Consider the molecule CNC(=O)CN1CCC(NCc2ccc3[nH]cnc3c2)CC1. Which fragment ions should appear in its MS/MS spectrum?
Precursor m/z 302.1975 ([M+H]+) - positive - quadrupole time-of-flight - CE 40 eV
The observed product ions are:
131.061	100
96.082	9
155.119	9
101.072	4
172.145	3
104.050	3
